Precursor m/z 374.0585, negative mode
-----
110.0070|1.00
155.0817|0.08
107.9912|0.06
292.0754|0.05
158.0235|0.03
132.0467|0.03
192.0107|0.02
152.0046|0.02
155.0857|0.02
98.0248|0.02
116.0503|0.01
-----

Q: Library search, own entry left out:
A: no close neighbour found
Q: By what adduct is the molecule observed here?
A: [M+HCOO]-
Q: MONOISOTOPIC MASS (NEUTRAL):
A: 329.0601
Q: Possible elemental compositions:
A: C6H15F4N5O2S2 (-0.1 ppm), C13H16ClN3O3S (+0.6 ppm), C9H17FN3O5PS (-2.3 ppm), C9H14F3N5OS2 (+3.4 ppm); 82 CHNOPSFCl formulas within 10 ppm
Q: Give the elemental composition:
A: C13H16ClN3O3S
Q: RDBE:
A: 7
Q: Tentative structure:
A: O=C(NCCCN1C(=O)CCC1=O)NCc1ccc(Cl)s1
Q: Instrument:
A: Bruker timsTOF Pro 2
Q: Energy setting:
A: 40 eV
Q: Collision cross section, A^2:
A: 182.5
